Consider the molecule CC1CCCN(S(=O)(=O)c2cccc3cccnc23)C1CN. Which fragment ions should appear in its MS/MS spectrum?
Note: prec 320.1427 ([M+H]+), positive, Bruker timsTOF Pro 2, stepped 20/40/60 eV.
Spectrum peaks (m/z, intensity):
strong (>30%): 96.081 [C6H10N+] 128.050 [C9H6N+] 303.116 [C16H19N2O2S+] 320.143 [C16H22N3O2S+]
medium (5-30%): 98.097 [C6H12N+] 111.104 [C7H13N+] 192.012 [C9H6NO2S+] 291.116 [C15H19N2O2S+]
CCS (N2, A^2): 168.0
